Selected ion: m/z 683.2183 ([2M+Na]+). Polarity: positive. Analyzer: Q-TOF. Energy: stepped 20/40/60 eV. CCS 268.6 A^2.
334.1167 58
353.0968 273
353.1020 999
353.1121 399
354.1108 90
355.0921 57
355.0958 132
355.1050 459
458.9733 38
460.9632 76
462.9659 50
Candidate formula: C18H19ClN2O2. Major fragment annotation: 353.1020 C18H19ClN2NaO2+. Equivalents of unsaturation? 10.
